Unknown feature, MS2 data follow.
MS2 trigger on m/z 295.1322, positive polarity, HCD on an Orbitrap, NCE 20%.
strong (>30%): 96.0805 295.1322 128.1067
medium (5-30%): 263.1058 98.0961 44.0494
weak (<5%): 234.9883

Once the [M+H]+ adduct is accounted for, M = 295.1322 - 1.0073 = 294.1249 Da.
Of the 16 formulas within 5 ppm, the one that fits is C14H19ClN4O (+0.6 ppm, RDBE 7).
Diagnostic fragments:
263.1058 C13H16ClN4+, loss of methanol (CH4O)
128.1067 C7H14NO+, loss of C7H6ClN3
98.0961 C6H12N+, loss of C8H8ClN3O
96.0805 C6H10N+, loss of C8H10ClN3O
44.0494 C2H6N+, loss of C12H14ClN3O
Possible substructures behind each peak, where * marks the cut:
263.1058 *CC1(CNc2nc(C)c(C#N)cc2Cl)CCCN1
128.1067 *CC1(COC)CCCN1
98.0961 *CC1(C*)CCCN1
96.0805 *CC1(C*)CCCN1
The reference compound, COCC1(CNc2nc(C)c(C#N)cc2Cl)CCCN1, has the formula C14H19ClN4O.
